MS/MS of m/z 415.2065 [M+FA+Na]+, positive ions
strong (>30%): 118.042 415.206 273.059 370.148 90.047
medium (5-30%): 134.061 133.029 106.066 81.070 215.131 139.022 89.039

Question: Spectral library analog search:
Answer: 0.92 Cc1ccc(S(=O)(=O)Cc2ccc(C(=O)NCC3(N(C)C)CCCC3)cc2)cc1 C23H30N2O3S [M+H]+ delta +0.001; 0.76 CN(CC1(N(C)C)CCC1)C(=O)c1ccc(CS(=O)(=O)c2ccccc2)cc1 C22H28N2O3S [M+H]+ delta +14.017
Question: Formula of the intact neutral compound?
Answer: C17H26N6O2
Question: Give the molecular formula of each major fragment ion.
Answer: 118.042 C6H4N3+
Question: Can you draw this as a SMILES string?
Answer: c1(C(C)C)cc(NC(=O)CNC2CCc3nc(C(C)C)nn3C2)on1
Question: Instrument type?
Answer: Bruker timsTOF Pro 2
Question: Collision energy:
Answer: 20/40/60 eV combined
Question: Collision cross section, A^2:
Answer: 214.5
